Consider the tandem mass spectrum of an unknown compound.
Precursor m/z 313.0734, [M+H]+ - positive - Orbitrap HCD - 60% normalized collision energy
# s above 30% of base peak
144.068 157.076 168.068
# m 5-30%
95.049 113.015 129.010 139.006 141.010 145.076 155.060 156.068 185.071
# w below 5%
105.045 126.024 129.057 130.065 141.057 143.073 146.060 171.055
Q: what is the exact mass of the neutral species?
312.0666
Calculated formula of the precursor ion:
C17H14ClN2O2+
Assigned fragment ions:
185.071 C11H9N2O+; 168.068 C11H8N2+; 157.076 C10H9N2+; 156.068 C10H8N2+; 145.076 C9H9N2+; 144.068 C9H8N2+; 141.010 C7H6ClO+; 113.015 C6H6Cl+
What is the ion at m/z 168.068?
C11H8N2+
The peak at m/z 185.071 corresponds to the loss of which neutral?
C6H5ClO
From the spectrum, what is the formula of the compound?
C17H13ClN2O2
Determine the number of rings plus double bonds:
12
Q: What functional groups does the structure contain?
amide, benzene ring, pyridine, aryl chloride
Resolved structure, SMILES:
O=C(COc1ccc(Cl)cc1)Nc1cccc2cccnc12
